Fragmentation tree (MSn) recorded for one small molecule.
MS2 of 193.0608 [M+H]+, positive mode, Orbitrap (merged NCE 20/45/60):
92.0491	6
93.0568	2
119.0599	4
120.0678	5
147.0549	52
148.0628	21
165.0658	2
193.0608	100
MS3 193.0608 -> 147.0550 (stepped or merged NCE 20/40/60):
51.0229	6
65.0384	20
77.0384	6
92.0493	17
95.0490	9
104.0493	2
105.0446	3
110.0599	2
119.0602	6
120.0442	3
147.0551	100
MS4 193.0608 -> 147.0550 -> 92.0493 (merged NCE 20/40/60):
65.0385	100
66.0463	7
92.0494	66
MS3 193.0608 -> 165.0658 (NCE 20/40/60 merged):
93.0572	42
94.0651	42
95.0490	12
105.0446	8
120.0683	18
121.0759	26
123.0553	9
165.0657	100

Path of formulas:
C9H9N2O3+ -(CH2O2)-> C8H7N2O+ -(C2HNO)-> C6H6N+
C9H9N2O3+ -(CO)-> C8H9N2O2+
Predicted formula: C9H8N2O3. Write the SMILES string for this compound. c1c(CC(=O)O)ccc2[nH]c(=O)[nH]c12.
